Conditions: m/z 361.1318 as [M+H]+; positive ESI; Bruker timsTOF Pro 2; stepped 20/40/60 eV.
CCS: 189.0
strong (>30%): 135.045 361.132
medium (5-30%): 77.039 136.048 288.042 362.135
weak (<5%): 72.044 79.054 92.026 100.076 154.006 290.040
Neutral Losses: C4H11N (diethylamine) to 288.042
Formula: C19H21ClN2O3
Smiles: CCN(CC)C(=O)c1ccc(NC(=O)c2ccccc2OC)cc1Cl
